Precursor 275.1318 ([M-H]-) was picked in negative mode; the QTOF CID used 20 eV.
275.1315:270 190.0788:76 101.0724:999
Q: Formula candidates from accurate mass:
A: C14H17FN4O (+1.6 ppm), C11H18F2N4O2 (-2.6 ppm), C8H19F3N4O3 (-6.7 ppm); 16 CHNOPSFCl formulas within 10 ppm
Q: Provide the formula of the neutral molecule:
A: C14H17FN4O
Q: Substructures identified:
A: amide, tertiary amine, benzene ring, imidazole, aryl fluoride
Q: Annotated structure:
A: CN(C)CC(=O)NC(c1ccc(F)cc1)c1ncc[nH]1
